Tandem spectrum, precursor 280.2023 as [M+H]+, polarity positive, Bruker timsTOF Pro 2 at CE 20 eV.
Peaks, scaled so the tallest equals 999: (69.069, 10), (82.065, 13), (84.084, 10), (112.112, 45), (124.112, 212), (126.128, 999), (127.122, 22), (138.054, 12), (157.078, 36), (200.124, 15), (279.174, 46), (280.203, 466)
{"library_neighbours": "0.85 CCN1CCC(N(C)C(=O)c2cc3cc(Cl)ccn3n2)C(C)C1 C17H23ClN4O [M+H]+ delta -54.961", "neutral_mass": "279.1947", "formula": "C15H25N3O2", "fragments": "126.128 C8H16N+, 124.112 C8H14N+, 112.112 C7H14N+", "rdbe": "5", "smiles": "CCN1CCC(N(C)C(=O)c2ccc(CN)o2)C(C)C1"}
